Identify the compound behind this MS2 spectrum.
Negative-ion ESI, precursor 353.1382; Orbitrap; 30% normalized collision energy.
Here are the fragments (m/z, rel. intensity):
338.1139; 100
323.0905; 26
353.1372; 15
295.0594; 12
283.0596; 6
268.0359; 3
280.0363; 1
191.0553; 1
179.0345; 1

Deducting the [M-H]- adduct from the precursor gives 353.1382 + 1.0073 = 354.1455 Da.
38 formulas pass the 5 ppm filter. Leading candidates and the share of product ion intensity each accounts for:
C19H24F2O2S -2.9 ppm, 98%
C9H23ClN10OS -3.0 ppm, 99%
C13H23F5O5 -3.1 ppm, 98%
C21H22O5 -3.5 ppm, 98%
Equal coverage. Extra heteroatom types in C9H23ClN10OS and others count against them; C21H22O5 stands (-3.5 ppm, RDBE 11).
Main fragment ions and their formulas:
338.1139 C20H18O5-, loss of a methyl radical (CH3)
323.0905 C19H15O5-, loss of C2H6
283.0596 C16H11O5-, loss of C5H10
268.0359 C15H8O5-, loss of C6H13
Pathway/superclass/class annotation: Shikimates and Phenylpropanoids; Isoflavonoids; 2-arylbenzofurans
Family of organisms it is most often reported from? Fabaceae
The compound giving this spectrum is Gancaonin I, C21H22O5, SMILES COc1cc2oc(-c3ccc(O)cc3O)cc2c(OC)c1CC=C(C)C.
